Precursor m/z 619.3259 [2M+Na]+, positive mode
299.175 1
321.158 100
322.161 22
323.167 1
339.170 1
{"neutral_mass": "298.1681", "formula": "C18H22N2O2", "fragments": "321.158 C18H22N2NaO2+", "instrument": "Bruker timsTOF Pro 2", "collision_energy": "20/40/60 eV combined", "ccs": "264.2"}
